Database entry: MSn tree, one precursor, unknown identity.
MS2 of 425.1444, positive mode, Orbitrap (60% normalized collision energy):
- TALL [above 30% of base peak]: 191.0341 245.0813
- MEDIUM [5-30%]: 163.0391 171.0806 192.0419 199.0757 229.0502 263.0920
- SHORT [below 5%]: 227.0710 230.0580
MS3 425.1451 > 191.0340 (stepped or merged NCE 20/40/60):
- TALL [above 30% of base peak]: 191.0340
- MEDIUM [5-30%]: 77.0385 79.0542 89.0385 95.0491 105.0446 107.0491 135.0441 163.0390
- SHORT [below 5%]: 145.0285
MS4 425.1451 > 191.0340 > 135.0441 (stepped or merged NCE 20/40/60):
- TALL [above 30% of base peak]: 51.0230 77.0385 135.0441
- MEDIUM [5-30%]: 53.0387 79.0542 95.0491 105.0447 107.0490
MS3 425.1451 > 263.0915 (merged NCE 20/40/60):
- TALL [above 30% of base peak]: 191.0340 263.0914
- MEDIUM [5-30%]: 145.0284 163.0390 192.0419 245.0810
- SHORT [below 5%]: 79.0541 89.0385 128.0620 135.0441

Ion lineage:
C20H25O10+ -(C10H18O6)-> C10H7O4+ -(C2O2)-> C8H7O2+
C20H25O10+ -(C6H10O5)-> C14H15O5+
1. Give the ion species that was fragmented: [M+H]+
2. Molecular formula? C20H24O10
3. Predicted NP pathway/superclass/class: Shikimates and Phenylpropanoids > Coumarins > Furocoumarins
4. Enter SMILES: CC(C)(O)C1Cc2cc3ccc(=O)oc3c(OC3OC(CO)C(O)C(O)C3O)c2O1
5. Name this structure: Rutarin
